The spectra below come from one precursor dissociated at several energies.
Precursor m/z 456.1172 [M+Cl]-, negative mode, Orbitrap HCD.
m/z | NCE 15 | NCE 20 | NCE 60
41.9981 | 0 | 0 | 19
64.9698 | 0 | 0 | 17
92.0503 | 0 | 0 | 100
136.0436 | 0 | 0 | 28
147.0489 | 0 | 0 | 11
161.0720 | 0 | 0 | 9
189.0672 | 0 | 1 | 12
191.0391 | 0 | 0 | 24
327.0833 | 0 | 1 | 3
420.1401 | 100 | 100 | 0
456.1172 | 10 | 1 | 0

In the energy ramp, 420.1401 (C20H23FN3O4S-) starts as the base peak and 92.0503 (C6H6N-) ends as it.
- Note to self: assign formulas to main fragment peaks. 420.1401 C20H23FN3O4S-; 189.0672 C10H9N2O2-; 136.0436 C4H10NO2S-; 92.0503 C6H6N-; 64.9698 HO2S-; 41.9981 CNO-
- So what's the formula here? C20H24FN3O4S
- Tentative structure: CCN(CC)S(=O)(=O)c1cc(C(=O)NC(C)C(=O)Nc2ccccc2)ccc1F
